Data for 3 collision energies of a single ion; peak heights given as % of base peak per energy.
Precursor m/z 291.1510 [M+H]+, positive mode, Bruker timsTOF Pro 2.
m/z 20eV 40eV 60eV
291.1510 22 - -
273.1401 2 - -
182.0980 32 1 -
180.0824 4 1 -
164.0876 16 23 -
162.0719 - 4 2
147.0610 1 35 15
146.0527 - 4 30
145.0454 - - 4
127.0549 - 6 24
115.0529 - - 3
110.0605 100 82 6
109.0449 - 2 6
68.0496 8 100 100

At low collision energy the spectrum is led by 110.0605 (C6H8NO+); at high energy, 68.0496 (C4H6N+) takes over.
{"fragments": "182.0980 C10H13FNO+; 164.0876 C10H11FN+; 147.0610 C10H8F+; 146.0527 C10H7F+; 110.0605 C6H8NO+; 68.0496 C4H6N+", "formula": "C16H19FN2O2", "smiles": "Cc1noc(C)c1CN1CC(O)CC1c1ccc(F)cc1"}
